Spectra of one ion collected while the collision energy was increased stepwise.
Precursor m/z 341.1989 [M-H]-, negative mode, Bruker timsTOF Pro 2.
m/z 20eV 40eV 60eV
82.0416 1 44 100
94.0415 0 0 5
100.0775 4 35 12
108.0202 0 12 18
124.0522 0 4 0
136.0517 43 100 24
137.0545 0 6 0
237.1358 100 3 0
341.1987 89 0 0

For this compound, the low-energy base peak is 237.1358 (C11H17N4O2-) and the high-energy base peak is 82.0416 (C3H4N3-).
FORMULA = C19H26N4O2
SMILES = CC(C)(C)C(=O)NCCC(=O)Nc1ccnn1CCc1ccccc1
